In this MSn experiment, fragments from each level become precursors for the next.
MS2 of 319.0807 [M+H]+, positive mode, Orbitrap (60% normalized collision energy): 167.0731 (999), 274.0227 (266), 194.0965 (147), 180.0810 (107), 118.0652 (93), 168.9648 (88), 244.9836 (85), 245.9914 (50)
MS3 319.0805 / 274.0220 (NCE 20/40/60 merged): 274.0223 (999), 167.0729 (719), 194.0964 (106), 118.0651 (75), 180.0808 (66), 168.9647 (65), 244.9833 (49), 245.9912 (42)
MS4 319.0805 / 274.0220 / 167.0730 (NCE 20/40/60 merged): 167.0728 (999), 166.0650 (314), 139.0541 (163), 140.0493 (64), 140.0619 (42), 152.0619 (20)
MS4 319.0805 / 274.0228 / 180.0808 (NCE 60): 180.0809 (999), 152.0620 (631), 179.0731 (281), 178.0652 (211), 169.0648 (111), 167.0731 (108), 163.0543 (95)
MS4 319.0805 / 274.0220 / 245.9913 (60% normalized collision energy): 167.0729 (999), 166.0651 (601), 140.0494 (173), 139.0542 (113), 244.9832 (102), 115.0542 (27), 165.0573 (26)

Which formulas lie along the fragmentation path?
C16H20BrN2+, minus C2H7N gives C14H13BrN+, minus C2H4Br gives C12H9N+
C16H20BrN2+, minus C2H7N gives C14H13BrN+, minus CH3Br gives C13H10N+
C16H20BrN2+, minus C2H7N gives C14H13BrN+, minus C2H4 gives C12H9BrN+
- Anyone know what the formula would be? C16H19BrN2
- Any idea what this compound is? Brompheniramine
- SMILES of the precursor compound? c1ccc(C(CCN(C)C)c2ccc(Br)cc2)nc1
